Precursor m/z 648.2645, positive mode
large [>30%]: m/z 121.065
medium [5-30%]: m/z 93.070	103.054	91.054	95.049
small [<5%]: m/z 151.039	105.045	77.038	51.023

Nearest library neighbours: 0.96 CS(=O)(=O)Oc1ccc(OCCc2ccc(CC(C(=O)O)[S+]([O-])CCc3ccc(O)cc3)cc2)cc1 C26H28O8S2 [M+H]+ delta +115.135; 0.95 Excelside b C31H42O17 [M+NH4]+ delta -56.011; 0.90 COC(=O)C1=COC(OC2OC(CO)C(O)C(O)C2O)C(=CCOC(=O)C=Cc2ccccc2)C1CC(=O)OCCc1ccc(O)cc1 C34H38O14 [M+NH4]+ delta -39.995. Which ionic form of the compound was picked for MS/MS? [M+NH4]+. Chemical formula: C32H38O13. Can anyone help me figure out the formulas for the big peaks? 151.039 C8H7O3+, 121.065 C8H9O+, 103.054 C8H7+, 95.049 C6H7O+, 93.070 C7H9+, 91.054 C7H7+. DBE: 14. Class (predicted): Prenol lipids / Terpene glycosides. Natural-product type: Terpenoids > Monoterpenoids. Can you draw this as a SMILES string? CC=C1C(OC2OC(CO)C(O)C(O)C2O)OC=C(C(=O)OCCc2ccc(O)cc2)C1CC(=O)OCCc1ccc(O)cc1. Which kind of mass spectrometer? Orbitrap ID-X. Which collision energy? NCE 60%.
